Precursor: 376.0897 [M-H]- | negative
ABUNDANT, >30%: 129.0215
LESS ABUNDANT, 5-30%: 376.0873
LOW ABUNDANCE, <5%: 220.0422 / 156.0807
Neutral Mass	377.0965
Candidate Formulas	C18H20ClN3O2S (+1.3 ppm), C16H25ClNO3PS (-3.1 ppm), C15H19Cl2F2N5 (-4.2 ppm), C27H11N3 (+4.5 ppm); 64 CHNOPSFCl formulas within 5 ppm
Formula	C18H20ClN3O2S
Groups	sulfonamide, benzene ring, pyrazole, aryl chloride
Smiles	Cc1ccc2cc(S(=O)(=O)NCCn3nc(C)c(Cl)c3C)ccc2c1
Instrument	Orbitrap ID-X
Collision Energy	NCE 20/30/60 merged
